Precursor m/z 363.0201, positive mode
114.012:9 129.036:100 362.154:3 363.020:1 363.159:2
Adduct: [M+H]+
Candidate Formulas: C12H9F3N4O2S2 (+2.5 ppm), C12H4ClF5N6 (+6.1 ppm), C13H12Cl2F4O3 (+7.9 ppm); 173 CHNOPSFCl formulas within 10 ppm
Formula: C12H9F3N4O2S2
Fragments: 114.012 C3H4N3S+
Smiles: [nH]1cc(SC)c(NS(=O)(=O)c2ccc(C#N)c(C(F)(F)F)c2)n1
Name: 4-cyano-N-[4-(methylsulfanyl)-1H-pyrazol-3-yl]-3-(trifluoromethyl)benzene-1-sulfonamide
Instrument: Bruker timsTOF Pro 2
Collision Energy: 20 eV
Ccs: 178.6
